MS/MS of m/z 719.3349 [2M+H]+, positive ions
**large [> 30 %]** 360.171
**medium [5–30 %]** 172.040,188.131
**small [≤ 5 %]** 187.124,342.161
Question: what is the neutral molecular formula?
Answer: C22H21N3O2
Question: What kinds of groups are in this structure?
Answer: amide; aniline nitrogen; benzene ring; pyridine; piperidine
Question: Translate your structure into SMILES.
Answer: O=C(c1cc2ccccc2c(=O)[nH]1)N1CC2CCCCN2c2ccccc21
Question: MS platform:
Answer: Bruker timsTOF Pro 2
Question: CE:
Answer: 40 eV
Question: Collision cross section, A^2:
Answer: 276.4
